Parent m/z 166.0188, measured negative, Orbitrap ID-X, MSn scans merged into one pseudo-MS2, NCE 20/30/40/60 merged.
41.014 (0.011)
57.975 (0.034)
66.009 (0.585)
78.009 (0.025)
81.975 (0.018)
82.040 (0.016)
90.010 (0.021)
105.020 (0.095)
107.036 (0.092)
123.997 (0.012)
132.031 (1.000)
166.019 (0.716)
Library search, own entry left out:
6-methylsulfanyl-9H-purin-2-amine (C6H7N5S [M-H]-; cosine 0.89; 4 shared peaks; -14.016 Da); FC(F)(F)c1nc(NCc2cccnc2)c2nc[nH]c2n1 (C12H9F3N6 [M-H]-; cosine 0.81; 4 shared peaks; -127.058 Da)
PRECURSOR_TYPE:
[M-H]-
Formulas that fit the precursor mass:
C4H7ClFN3O (-0.5 ppm), C5H5N5S (-2.9 ppm), C6H11Cl2N (-4.7 ppm)
What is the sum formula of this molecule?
C5H5N5S
Looking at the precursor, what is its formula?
C5H4N5S-
Exercise: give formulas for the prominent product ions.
132.031 C5H2N5-
State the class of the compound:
Purines and purine derivatives
Annotation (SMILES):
Nc1nc(S)c2[nH]cnc2n1
Name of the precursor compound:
6-Thioguanine
Taxa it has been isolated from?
Paris polyphylla
